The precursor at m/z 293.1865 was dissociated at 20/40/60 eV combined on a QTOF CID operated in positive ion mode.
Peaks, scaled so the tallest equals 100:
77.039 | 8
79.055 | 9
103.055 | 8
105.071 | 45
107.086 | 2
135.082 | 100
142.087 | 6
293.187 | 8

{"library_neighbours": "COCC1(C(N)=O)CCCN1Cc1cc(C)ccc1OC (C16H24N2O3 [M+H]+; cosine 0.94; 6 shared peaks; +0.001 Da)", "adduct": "[M+H]+", "formula": "C16H24N2O3", "fragments": "142.087 C7H12NO2+, 135.082 C9H11O+, 105.071 C8H9+, 103.055 C8H7+, 79.055 C6H7+, 77.039 C6H5+", "smiles": "C(NC(=O)C1(CN)CCOCC1)c1ccc(C)cc1OC"}
